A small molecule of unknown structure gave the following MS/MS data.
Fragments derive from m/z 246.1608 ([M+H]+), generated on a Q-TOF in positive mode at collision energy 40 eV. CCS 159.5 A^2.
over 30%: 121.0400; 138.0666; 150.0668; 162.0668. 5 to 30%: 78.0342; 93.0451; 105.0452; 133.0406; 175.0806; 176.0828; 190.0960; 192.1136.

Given [M+H]+, one obtains M = 246.1608 - 1.0073 = 245.1535 Da.
6 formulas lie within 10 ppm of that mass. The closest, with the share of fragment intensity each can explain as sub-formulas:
C14H19N3O +2.9 ppm, 97%
C12H24NO2P -3.8 ppm, 73%
C13H24ClNO -4.6 ppm, 61%
C7H16FN9 +9.2 ppm, 74%
A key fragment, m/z 133.0406, matches C7H5N2O+ derived from C14H19N3O and has no counterpart in C7H16FN9.
C14H19N3O accounts for the largest share of fragment intensity and is selected (+2.9 ppm, RDBE 7).
Assigned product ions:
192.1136 C10H14N3O+, loss of C4H6
162.0668 C8H8N3O+, loss of C6H12
150.0668 C7H8N3O+, loss of C7H12
138.0666 C6H8N3O+, loss of C8H12
121.0400 C6H5N2O+, loss of C8H15N
Q: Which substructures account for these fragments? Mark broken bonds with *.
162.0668 *CN(C*)c1cc(C(N)=O)ccn1
138.0666 *N(*)c1cc(C(N)=O)ccn1
121.0400 *c1cc(C(N)=O)ccn1
The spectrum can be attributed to 2-[bis(cyclopropylmethyl)amino]pyridine-4-carboxamide, C14H19N3O, n1ccc(C(N)=O)cc1N(CC1CC1)CC1CC1.
